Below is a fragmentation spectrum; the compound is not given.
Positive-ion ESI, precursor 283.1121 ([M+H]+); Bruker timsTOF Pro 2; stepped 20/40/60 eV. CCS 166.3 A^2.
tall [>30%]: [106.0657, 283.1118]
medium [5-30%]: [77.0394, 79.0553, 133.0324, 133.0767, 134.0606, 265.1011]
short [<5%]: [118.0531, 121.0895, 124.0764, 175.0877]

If [M+H]+ is correct, the neutral compound is 283.1121 - 1.0073 = 282.1048 Da.
Elemental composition C13H18N2O3S (+3.6 ppm, RDBE 6), picked from 31 formulas within 10 ppm.
Here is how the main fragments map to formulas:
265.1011 C13H17N2O2S+, loss of water (H2O)
134.0606 C8H8NO+, loss of C5H11NO2S
133.0767 C8H9N2+, loss of C5H10O3S
133.0324 C5H9O2S+, loss of C8H10N2O
106.0657 C7H8N+, loss of C6H11NO3S
77.0394 C6H5+, loss of C7H14N2O3S
Bond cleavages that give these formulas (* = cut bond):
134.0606 *C(=O)c1cc(CC)ccn1
133.0324 *C1CCCS(=O)(=O)C1
106.0657 *c1cc(CC)ccn1
Final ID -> CCc1ccnc(C(=O)NC2CCCS(=O)(=O)C2)c1 | C13H18N2O3S
